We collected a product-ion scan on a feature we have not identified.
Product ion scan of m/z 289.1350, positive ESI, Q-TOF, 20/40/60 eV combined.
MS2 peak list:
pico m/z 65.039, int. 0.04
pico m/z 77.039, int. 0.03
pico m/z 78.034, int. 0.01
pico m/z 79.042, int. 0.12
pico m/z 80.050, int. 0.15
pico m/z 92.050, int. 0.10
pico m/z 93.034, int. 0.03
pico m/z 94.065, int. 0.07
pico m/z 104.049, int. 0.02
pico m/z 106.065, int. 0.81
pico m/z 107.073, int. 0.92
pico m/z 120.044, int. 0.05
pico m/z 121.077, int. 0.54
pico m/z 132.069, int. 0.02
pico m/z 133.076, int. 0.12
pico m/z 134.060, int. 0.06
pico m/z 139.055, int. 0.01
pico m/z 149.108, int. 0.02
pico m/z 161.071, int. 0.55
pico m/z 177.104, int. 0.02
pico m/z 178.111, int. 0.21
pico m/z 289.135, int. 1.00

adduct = [M+H]+
formula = C16H17FN2O2
smiles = Fc1ccccc1OC(C)C(=O)NC(C)c1ccncc1
